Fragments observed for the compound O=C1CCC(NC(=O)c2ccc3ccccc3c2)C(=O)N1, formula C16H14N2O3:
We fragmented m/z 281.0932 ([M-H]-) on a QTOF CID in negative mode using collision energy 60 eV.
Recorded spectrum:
high (over 30%): 82.0287 [C4H4NO-], 127.0559 [C10H7-]
mid (5 to 30%): 108.0322 [C5H4N2O-], 128.0344, 128.0377
